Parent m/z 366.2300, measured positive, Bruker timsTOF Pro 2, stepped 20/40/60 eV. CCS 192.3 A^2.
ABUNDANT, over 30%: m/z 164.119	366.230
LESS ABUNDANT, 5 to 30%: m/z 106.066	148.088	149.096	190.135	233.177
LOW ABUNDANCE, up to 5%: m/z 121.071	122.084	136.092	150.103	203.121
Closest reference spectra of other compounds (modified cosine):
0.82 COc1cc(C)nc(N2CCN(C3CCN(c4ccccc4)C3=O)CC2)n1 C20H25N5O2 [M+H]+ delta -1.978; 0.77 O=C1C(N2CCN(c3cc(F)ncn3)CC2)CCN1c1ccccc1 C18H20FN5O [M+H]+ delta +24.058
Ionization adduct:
[M+H]+
Give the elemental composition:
C21H27N5O
Exercise: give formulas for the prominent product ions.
233.177 C13H21N4+, 190.135 C11H16N3+, 164.119 C9H14N3+, 150.103 C8H12N3+, 148.088 C8H10N3+, 106.066 C7H8N+
Compound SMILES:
c1(C(C)C)cc(N2CCN(C3CCN(c4ccccc4)C3=O)CC2)ncn1
Q: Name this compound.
1-phenyl-3-{4-[6-(propan-2-yl)pyrimidin-4-yl]piperazin-1-yl}pyrrolidin-2-one
